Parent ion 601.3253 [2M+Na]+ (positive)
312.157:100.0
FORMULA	C17H23NO3
RDBE	7
INSTRUMENT	Bruker timsTOF Pro 2
COLLISION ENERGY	20 eV
CCS	253.1
